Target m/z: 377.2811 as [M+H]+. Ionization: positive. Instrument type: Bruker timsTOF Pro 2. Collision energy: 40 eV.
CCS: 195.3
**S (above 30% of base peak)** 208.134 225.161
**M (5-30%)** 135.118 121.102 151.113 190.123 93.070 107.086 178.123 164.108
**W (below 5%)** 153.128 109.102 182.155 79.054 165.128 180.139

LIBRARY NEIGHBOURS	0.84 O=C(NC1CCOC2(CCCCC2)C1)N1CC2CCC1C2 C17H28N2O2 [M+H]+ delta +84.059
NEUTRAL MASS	376.2726
FORMULA	C22H36N2O3
SMILES	O=C(NC1CCOC2(CCCCC2)C1)N1CC2(CCOCC2)C2CCCC21
